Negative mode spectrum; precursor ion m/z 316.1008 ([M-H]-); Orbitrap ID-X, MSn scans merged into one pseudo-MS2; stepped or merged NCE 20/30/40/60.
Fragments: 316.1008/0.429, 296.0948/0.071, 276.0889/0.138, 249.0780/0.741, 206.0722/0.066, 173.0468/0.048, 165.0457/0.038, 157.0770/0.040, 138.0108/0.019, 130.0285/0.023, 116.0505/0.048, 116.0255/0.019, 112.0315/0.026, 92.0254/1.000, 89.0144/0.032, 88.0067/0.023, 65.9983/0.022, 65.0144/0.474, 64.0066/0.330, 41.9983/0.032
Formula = C15H13F2N5O
Precursor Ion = C15H12F2N5O-
Fragments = 296.0948 C15H11FN5O-, 276.0889 C15H10N5O-, 249.0780 C14H9N4O-, 173.0468 C8H5N4O-, 157.0770 C10H9N2-, 92.0254 C4H2N3-, 65.0144 C3HN2-, 64.0066 C3N2-
Neutral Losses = FH (hydrogen fluoride) to 296.0948
Rdbe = 11
Smiles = c1(NC(=O)c2cn(-c3ccccc3)nc2C)cnn(C(F)F)c1
Name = N-[1-(difluoromethyl)-1H-pyrazol-4-yl]-3-methyl-1-phenyl-1H-pyrazole-4-carboxamide
